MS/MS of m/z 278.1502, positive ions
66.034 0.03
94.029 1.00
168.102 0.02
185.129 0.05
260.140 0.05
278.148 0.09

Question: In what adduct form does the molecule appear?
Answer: [M+H]+
Question: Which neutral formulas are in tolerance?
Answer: C14H19N3O3 (+1.0 ppm), C13H24ClNO3 (-5.6 ppm), C12H18F3N3O (+9.8 ppm); 12 CHNOPSFCl formulas within 10 ppm
Question: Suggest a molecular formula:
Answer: C14H19N3O3
Question: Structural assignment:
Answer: c1(C(=O)NC2CCC(=O)NC2C2CCCO2)cc[nH]c1
Question: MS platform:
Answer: Bruker timsTOF Pro 2
Question: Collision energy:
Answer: stepped 20/40/60 eV
Question: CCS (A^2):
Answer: 165.7
